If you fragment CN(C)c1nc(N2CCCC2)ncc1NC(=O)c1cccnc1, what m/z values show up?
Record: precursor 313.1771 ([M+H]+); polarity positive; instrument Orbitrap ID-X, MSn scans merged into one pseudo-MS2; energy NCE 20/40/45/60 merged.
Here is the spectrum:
51.0229: 3%
78.0337: 7%
96.0443: 2%
106.0286: 16%
138.0899: 2%
147.0552: 5%
152.1055: 7%
164.0930: 12%
164.1058: 5%
174.0900: 4%
178.1215: 2%
192.1243: 3%
203.1166: 4%
206.1400: 2%
207.1478: 7%
267.1353: 3%
313.1772: 100%
